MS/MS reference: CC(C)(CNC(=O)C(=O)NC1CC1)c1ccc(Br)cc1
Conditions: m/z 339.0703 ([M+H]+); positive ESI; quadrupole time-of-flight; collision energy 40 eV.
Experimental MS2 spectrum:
104.063, 5; 117.070, 13 [C9H9+]; 129.066, 4 [C5H9N2O2+]; 132.093, 13 [C10H12+]; 168.965, 100; 182.945, 5
CCS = 168.6
